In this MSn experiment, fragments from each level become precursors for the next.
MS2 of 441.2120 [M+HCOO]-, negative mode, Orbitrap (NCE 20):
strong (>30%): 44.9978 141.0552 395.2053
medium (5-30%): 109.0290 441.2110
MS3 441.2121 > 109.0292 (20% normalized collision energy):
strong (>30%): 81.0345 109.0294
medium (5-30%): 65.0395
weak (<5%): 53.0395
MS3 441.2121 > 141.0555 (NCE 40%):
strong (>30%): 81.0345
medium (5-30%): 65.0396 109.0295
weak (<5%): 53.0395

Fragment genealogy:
C22H33O9- -(C16H28O7)-> C6H5O2-
C22H33O9- -(C15H24O6)-> C7H9O3-
Elemental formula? C21H32O7. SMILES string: COC1OC(O)C2(CCC3(O2)C(C)CC2OC(=O)C4(C)CCCC3(C)C24)C1O.
